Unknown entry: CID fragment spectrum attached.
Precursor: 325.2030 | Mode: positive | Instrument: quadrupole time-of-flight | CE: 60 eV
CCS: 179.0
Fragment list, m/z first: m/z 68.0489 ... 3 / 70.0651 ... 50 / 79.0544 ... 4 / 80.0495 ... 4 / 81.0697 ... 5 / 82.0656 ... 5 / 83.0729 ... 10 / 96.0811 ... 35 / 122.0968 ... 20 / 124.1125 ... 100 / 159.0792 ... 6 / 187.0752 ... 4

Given [M+H]+, one obtains M = 325.2030 - 1.0073 = 324.1957 Da.
Note: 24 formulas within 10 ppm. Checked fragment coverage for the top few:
C16H25FN4O2 -1.3 ppm, 97%
C19H24N4O +2.2 ppm, 99%
C14H24F4N4 +6.2 ppm, 97%
C12H21FN10 +7.0 ppm, 97%
Annotation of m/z 187.0752 as C10H9N3O+ requires C19H24N4O; C14H24F4N4 cannot supply it.
Best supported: C19H24N4O, mass error +2.2 ppm, RDBE 10.
Annotated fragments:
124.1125 C8H14N+, loss of C11H11N3O
122.0968 C8H12N+, loss of C11H13N3O
96.0811 C6H10N+, loss of C13H15N3O
83.0729 C5H9N+, loss of C14H16N3O
82.0656 C5H8N+, loss of C14H17N3O
81.0697 C6H9+, loss of C13H16N4O
70.0651 C4H8N+, loss of C15H17N3O; pyrrolinium (proline/pyrrolidine immonium)
Parts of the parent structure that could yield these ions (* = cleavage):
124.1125 *C1CCN2CCCC2C1
122.0968 *C1CCN2CCCC2C1
70.0651 *C1CCCN1*
Formula C19H24N4O - structure COc1ccc(-c2ccnc(NC3CCN4CCCC4C3)n2)cc1.
Note: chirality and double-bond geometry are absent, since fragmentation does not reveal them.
